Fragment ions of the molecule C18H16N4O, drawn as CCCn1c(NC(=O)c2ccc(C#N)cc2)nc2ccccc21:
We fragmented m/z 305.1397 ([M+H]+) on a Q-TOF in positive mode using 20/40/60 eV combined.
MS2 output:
high, > 30 % at m/z 102.0342 130.0305 305.1403.
mid, 5–30 % at m/z 75.0231 133.0639 263.0930 287.1291.
low, ≤ 5 % at m/z 76.0183 135.0557 177.1029 245.0826 271.0980.
CCS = 176.3
